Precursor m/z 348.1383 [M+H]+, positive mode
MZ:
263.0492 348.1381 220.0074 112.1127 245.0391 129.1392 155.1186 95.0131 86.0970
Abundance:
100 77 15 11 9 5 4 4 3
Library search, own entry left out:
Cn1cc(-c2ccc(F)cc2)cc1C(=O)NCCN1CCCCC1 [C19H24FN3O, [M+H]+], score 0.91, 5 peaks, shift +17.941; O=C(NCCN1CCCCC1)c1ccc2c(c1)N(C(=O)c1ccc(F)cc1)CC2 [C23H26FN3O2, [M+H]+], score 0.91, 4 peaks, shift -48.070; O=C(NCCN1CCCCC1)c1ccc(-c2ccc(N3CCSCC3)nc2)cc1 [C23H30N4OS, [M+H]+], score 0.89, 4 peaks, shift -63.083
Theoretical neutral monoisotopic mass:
347.1304
What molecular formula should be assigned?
C17H21N3O3S
Precursor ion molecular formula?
C17H22N3O3S+
SMILES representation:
CCN(CCNC(=O)c1sccc1NC(=O)c1ccoc1)C1CC1
Instrument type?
Bruker timsTOF Pro 2
Energy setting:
20 eV
CCS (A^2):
180.0
